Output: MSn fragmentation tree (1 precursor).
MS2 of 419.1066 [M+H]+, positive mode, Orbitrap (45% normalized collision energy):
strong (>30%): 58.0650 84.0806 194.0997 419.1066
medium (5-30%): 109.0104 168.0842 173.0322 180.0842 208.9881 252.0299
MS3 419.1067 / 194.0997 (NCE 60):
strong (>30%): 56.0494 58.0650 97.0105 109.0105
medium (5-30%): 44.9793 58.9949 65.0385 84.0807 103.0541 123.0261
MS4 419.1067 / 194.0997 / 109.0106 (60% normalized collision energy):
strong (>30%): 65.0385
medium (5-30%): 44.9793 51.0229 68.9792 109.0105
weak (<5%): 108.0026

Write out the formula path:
C18H22F3N2O2S2+, minus C7H6F3NO2S gives C11H16NS+, minus C5H11N gives C6H5S+
formula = C18H21F3N2O2S2
smiles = O=S(=O)(NCCN1CCC(c2cccs2)CC1)c1ccc(C(F)(F)F)cc1
